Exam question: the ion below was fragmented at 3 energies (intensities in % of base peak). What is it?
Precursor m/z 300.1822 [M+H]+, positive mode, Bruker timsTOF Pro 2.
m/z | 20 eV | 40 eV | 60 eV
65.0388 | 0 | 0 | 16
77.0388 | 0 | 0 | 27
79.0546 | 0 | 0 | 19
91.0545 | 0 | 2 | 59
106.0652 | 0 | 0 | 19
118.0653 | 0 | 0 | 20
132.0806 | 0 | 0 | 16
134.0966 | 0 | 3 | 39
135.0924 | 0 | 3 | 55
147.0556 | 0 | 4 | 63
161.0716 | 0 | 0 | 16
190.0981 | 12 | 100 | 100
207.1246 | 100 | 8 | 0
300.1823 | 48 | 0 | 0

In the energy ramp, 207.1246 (C10H15N4O+) starts as the base peak and 190.0981 (C10H12N3O+) ends as it.
Question: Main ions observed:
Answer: 207.1246 C10H15N4O+, 190.0981 C10H12N3O+, 161.0716 C9H9N2O+, 147.0556 C8H7N2O+, 135.0924 C8H11N2+, 134.0966 C9H12N+, 132.0806 C9H10N+, 118.0653 C8H8N+
Question: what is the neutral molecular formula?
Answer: C16H21N5O
Question: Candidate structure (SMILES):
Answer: NC(=O)c1cc(C2CCCN(CCc3ccccn3)C2)n[nH]1
